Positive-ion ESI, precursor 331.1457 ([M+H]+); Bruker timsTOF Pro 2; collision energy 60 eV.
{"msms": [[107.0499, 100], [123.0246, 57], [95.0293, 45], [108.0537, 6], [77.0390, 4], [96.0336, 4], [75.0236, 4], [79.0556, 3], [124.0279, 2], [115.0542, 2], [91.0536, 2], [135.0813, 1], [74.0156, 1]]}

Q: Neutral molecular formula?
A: C18H19FN2O3
Q: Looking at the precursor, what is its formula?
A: C18H20FN2O3+
Q: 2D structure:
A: CC(Cc1ccc(O)cc1)NC(=O)CNC(=O)c1cccc(F)c1
